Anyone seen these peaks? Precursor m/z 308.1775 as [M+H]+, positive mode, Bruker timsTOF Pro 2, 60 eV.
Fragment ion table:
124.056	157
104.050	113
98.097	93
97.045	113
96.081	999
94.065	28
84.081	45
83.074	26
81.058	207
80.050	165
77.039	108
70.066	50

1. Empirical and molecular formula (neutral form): C16H22FN3O2
2. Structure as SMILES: Cc1cccc(NC(=O)C(=O)N(C)CC2CCN(C)C2)c1F
3. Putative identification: N'-(2-fluoro-3-methylphenyl)-N-methyl-N-[(1-methylpyrrolidin-3-yl)methyl]ethanediamide
